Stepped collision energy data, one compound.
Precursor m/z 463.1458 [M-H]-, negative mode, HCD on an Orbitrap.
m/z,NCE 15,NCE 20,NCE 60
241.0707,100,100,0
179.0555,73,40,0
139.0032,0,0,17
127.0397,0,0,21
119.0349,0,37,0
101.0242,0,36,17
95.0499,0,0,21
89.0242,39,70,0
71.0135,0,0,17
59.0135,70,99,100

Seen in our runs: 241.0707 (C11H13O6-) tops the low-energy scan, 59.0135 (C2H3O2-) tops the high-energy scan.
Q: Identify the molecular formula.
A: C19H28O13
Q: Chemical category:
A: Lipids and lipid-like molecules > Prenol lipids > Terpene glycosides
Q: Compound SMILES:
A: COC(=O)C1=COC(OC2OC(CO)C(O)C(O)C2O)C(C(C)OC(C)=O)C1CC(=O)O
Q: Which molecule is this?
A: Diderroside
